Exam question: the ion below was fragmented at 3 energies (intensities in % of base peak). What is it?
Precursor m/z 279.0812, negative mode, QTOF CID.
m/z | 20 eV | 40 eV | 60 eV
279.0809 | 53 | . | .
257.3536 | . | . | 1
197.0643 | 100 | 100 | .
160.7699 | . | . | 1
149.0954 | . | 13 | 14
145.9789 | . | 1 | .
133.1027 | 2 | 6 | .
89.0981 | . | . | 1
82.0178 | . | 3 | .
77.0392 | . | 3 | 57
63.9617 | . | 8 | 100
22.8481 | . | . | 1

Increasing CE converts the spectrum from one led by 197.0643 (C10H13O2S-) to one led by 63.9617 (O2S-).
The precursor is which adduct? [M-H]-. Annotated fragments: 197.0643 C10H13O2S-, 77.0392 C6H5-, 63.9617 O2S-. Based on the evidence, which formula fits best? C13H16N2O3S. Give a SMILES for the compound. n1occc1NS(=O)(=O)c1ccccc1C(C)(C)C.
